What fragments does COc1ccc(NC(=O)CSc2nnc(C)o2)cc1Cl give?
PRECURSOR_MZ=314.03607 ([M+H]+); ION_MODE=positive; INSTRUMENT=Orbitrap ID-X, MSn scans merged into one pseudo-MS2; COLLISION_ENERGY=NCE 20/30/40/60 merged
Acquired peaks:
43.01779 39
97.03958 34
115.05010 100
133.05209 21
157.00651 62
160.06292 28
163.06261 22
196.01583 24
